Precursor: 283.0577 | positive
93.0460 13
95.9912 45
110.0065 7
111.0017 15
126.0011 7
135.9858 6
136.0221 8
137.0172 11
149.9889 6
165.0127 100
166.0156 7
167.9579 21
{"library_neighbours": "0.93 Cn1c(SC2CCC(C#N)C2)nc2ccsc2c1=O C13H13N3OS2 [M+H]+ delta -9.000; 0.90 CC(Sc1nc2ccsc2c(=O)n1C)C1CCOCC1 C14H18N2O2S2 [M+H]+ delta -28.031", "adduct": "[M+H]+", "formula": "C12H14N2O2S2", "fragments": "167.9579 C6H2NOS2+, 165.0127 C7H5N2OS+, 149.9889 C6H2N2OS+, 137.0172 C6H5N2S+, 135.9858 C6H2NOS+", "groups": "thioether; thiophene; pyrimidine", "smiles": "c1(SCC2CCCO2)nc2ccsc2c(=O)n1C", "name": "3-methyl-2-{[(oxolan-2-yl)methyl]sulfanyl}-3H,4H-thieno[3,2-d]pyrimidin-4-one", "instrument": "Bruker timsTOF Pro 2", "collision_energy": "60 eV", "ccs": "157.3"}
